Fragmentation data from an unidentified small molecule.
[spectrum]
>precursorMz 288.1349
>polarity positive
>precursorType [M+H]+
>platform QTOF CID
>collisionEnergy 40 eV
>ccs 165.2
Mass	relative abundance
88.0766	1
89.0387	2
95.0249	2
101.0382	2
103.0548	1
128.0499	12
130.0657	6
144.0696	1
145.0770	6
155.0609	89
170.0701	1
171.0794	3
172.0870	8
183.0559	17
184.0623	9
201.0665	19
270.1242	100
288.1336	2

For [M+H]+ the neutral molecule weighs 288.1349 - 1.0073 = 287.1276.
10 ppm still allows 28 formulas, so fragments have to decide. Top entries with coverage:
C15H17N3O3 +2.2 ppm, 94%
C9H18N7O2P +5.8 ppm, 88%
C8H14FN9O2 +7.6 ppm, 60%
Top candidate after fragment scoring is C15H17N3O3 at +2.2 ppm with RDBE 9.
Subformula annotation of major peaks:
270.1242 C15H16N3O2+, loss of water (H2O)
201.0665 C11H9N2O2+, loss of C4H9NO
184.0623 C11H8N2O+, loss of C4H10NO2
183.0559 C11H7N2O+, loss of C4H11NO2
172.0870 C10H10N3+, loss of C5H8O3
155.0609 C10H7N2+, loss of C5H11NO3
128.0499 C9H6N+, loss of C6H12N2O3
Answer: C15H17N3O3, OC(=O)c1ccn(-c2cccc(CNC(=O)C(C)C)c2)n1
